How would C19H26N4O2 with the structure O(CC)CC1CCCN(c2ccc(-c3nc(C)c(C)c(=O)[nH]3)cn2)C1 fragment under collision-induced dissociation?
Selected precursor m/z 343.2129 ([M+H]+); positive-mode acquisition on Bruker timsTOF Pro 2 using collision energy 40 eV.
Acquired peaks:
strong (>30%): 243.1243
medium (5-30%): 229.1083 246.1603 255.1240 269.1397 297.1714 343.2128
weak (<5%): 98.0604 146.0718 200.0817 200.1184 202.0975 216.1117 217.1096 241.1082 295.1554
CCS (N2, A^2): 185.9
